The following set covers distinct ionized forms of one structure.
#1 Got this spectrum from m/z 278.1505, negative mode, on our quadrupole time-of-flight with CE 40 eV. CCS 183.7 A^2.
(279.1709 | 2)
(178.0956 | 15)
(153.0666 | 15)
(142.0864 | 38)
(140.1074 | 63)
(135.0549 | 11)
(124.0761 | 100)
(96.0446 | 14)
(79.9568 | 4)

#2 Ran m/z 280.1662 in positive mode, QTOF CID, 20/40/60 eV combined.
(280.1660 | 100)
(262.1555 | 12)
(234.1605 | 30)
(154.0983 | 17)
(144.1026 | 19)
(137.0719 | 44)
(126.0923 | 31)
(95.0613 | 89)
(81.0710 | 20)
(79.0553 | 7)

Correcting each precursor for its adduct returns 279.1578 from 278.1505 as [M-H]-; 279.1589 from 280.1662 as [M+H]+.
FORMULA	C14H21N3O3
FRAGMENTS	from the [M+H]+ precursor, 234.1605 C13H20N3O+; 137.0719 C7H9N2O+; 126.0923 C7H12NO+; 95.0613 C5H7N2+; 81.0710 C6H9+
SMILES	Cn1cc(CCC(=O)NC2CCC(C(=O)O)CC2)cn1
